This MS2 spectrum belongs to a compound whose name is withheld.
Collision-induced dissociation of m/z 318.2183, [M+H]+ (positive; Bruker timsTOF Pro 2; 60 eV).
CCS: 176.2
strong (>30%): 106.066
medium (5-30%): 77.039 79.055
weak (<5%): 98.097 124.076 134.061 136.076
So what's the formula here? C18H27N3O2. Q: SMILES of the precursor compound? C1CCC(CNC(=O)CCC)CN1C(=O)c1cc(CC)ccn1.
